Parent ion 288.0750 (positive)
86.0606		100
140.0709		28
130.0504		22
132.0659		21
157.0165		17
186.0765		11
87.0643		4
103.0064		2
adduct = [M+H]+
neutral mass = 287.0673
candidate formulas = C11H14ClN3O4 (+1.5 ppm), C15H8F3N3 (+2.4 ppm), C9H11ClFN7O (-7.1 ppm); 41 CHNOPSFCl formulas within 10 ppm
formula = C11H14ClN3O4
fragments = 186.0765 C8H12NO4+, 157.0165 C6H6ClN2O+, 140.0709 C7H10NO2+, 132.0659 C5H10NO3+, 130.0504 C5H8NO3+, 86.0606 C4H8NO+
smiles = O=C(O)C1COCCN1C(=O)CCn1cc(Cl)cn1
name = 4-[3-(4-chloro-1H-pyrazol-1-yl)propanoyl]morpholine-3-carboxylic acid
instrument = Bruker timsTOF Pro 2
collision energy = 40 eV
ccs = 162.0
